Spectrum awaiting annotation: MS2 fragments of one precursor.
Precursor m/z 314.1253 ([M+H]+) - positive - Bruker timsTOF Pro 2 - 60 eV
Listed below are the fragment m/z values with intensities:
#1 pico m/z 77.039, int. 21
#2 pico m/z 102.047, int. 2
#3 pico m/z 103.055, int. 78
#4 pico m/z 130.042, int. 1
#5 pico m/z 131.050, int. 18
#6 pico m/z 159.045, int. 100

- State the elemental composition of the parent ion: C15H16N5O3+
- Give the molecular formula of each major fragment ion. 159.045 C10H7O2+; 131.050 C9H7O+; 103.055 C8H7+; 77.039 C6H5+
- Anyone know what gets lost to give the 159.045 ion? C5H9N5O
- Which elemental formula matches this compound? C15H15N5O3
- Substructures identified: amide; benzene ring; morpholine; furan
- SMILES: Cc1oc2ccccc2c1C(=O)N1CCOC(c2nnn[nH]2)C1
